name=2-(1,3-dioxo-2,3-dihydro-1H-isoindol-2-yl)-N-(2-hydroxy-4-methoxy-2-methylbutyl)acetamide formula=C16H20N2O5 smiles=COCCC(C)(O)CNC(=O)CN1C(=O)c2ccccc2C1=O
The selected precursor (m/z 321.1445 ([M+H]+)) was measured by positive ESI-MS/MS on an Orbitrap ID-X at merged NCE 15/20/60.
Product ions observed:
67.054 (3, C5H7+), 84.081 (37, C5H10N+), 116.107 (3, C6H14NO+), 133.028 (5, C8H5O2+), 160.039 (100, C9H6NO2+), 188.034 (6, C10H6NO3+), 271.108 (36, C15H15N2O3+), 303.134 (56, C16H19N2O4+)
